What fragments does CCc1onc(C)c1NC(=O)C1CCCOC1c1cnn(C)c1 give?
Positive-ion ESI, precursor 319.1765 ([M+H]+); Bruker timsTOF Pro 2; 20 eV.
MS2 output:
**MODERATE** 193.0979 [C10H13N2O2+] / 167.1191 [C9H15N2O+] / 153.0670 [C7H9N2O2+] / 121.0768 [C7H9N2+] / 109.0402 [C5H5N2O+] / 95.0610 [C5H7N2+]
**MAJOR** 319.1771 [C16H23N4O3+] / 149.1082 [C9H13N2+]
Ion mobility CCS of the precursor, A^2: 181.2
